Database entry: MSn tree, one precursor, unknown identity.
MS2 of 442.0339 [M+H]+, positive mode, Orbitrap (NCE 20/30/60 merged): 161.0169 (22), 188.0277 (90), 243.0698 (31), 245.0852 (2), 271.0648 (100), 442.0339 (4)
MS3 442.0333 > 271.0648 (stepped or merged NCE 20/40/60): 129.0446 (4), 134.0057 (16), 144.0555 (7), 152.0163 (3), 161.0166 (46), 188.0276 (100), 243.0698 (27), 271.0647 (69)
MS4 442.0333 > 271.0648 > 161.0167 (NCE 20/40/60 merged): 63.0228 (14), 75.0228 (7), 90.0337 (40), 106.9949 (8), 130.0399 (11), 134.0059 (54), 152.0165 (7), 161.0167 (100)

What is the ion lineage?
C19H17BrN5OS+ -(C6H6BrN)-> C13H11N4OS+
Neutral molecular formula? C19H16BrN5OS
2D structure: c1cccc(Br)c1NC(=O)CSc1nc2ccccc2n2c(CC)nnc12
